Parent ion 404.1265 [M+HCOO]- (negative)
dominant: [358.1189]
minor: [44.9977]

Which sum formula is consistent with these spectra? C16H20F3N3OS. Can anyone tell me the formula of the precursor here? C17H21F3N3O3S-. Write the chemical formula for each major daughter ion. 358.1189 C16H19F3N3OS-. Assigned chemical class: Azoles / Pyrazoles. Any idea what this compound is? Penthiopyrad. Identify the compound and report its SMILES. CC(C)CC(C)c1sccc1NC(=O)c1cn(C)nc1C(F)(F)F. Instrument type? Orbitrap ID-X. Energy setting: NCE 15.
